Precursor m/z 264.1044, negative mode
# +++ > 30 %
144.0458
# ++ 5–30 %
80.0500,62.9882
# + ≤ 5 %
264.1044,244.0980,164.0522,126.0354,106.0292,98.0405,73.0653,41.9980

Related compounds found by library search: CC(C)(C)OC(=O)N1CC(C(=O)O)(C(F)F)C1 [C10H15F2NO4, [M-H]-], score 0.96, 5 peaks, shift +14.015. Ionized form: [M-H]-. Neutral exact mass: 265.1126. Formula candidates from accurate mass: C7H16FN7OS (-1.6 ppm), C11H17F2NO4 (-3.3 ppm), C9H20ClN5S (-4.2 ppm); 9 CHNOPSFCl formulas within 5 ppm. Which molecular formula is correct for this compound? C11H17F2NO4. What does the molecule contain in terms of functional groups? carboxylic acid, carbamate, piperidine. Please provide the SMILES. CC(C)(C)OC(=O)N1CCC(F)(F)C(C(=O)O)C1. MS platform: Orbitrap ID-X. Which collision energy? NCE 30%.
